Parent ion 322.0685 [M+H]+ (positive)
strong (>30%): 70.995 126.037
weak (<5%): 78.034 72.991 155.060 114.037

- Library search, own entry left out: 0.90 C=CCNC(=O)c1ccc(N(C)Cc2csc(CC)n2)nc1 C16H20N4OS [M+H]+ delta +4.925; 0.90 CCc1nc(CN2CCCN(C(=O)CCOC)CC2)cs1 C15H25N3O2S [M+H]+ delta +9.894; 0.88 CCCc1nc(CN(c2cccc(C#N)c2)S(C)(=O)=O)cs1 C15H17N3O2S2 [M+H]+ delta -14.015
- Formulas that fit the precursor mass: C14H12F5NS (+0.5 ppm), C14H15N3O2S2 (+2.0 ppm), C9H10F3N7OS (-2.3 ppm), C19H12FNOS (-3.5 ppm); 74 CHNOPSFCl formulas within 10 ppm
- Formula: C14H15N3O2S2
- Which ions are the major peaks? 126.037 C6H8NS+
- RDBE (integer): 9
- Tentative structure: c1cc(C#N)ccc1N(Cc1csc(CC)n1)S(C)(=O)=O
- Which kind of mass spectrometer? Bruker timsTOF Pro 2
- Energy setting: 60 eV
- CCS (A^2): 174.0
